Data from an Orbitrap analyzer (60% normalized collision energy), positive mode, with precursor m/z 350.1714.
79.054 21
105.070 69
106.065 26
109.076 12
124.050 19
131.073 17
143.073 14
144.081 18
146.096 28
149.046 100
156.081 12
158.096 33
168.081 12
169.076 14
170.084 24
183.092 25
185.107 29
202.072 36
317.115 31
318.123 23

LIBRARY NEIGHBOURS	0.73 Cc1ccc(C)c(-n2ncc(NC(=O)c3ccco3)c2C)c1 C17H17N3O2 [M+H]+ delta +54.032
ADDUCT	[M+H]+
NEUTRAL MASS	349.1651
FORMULA	C18H19N7O
PRECURSOR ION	C18H20N7O+
FRAGMENTS	318.123 C17H14N6O+, 317.115 C17H13N6O+, 185.107 C12H13N2+, 183.092 C12H11N2+, 170.084 C11H10N2+, 169.076 C11H9N2+, 149.046 C6H5N4O+, 105.070 C8H9+
SMILES	Cc1ccc(C)c(-n2ncc(Nc3nc4c(cnn4C)c(=O)[nH]3)c2C)c1
